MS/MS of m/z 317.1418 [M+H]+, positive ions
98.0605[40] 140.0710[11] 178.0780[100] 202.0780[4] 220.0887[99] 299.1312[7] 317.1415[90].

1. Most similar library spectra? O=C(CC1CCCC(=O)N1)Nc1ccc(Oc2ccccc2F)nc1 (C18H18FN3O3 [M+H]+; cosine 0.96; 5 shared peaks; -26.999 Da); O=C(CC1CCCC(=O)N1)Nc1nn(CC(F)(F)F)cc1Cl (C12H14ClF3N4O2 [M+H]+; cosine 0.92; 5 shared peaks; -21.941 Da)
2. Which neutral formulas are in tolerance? C15H24O5S (+0.2 ppm), C13H18F2N4O3 (-0.5 ppm), C16H17FN4O2 (+3.1 ppm), C16H26ClO2P (-4.3 ppm), C12H23ClF2N2O3 (-6.3 ppm); 47 CHNOPSFCl formulas within 10 ppm
3. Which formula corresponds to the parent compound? C16H17FN4O2
4. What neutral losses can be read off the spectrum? H2O (water) to 299.1312
5. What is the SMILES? O=C(CC1CCCC(=O)N1)Nc1cnn(-c2ccccc2F)c1
6. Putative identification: N-[1-(2-fluorophenyl)-1H-pyrazol-4-yl]-2-(6-oxopiperidin-2-yl)acetamide
7. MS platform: Bruker timsTOF Pro 2
8. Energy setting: 20 eV
9. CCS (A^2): 182.4
